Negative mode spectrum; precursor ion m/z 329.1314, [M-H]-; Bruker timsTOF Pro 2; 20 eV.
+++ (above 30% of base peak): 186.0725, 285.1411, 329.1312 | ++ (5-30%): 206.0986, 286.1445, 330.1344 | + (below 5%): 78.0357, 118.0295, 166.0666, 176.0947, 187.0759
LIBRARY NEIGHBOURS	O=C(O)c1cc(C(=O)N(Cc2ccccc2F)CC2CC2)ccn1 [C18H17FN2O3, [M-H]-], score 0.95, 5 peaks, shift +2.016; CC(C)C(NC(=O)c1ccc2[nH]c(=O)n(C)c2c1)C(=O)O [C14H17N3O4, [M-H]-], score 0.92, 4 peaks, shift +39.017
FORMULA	C18H19FN2O3
PRECURSOR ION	C18H18FN2O3-
FRAGMENTS	285.1411 C17H18FN2O-; 206.0986 C12H13FNO-; 176.0947 C10H12N2O-
NEUTRAL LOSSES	CO2 (carbon dioxide) to 285.1411
SMILES	CC(C)CN(Cc1ccccc1F)C(=O)c1cc(C(=O)O)ccn1
